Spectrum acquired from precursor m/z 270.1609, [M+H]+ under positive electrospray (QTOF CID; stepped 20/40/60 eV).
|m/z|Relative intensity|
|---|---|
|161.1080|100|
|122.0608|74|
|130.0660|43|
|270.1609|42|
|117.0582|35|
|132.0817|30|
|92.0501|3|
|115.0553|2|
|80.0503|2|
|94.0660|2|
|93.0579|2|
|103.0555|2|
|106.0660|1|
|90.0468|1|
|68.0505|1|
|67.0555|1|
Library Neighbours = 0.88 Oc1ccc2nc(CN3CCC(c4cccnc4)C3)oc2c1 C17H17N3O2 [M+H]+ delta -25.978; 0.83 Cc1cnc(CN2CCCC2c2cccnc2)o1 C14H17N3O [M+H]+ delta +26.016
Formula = C16H19N3O
Smiles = c1cncc(C2CCCN2Cc2ncc(C3CC3)o2)c1
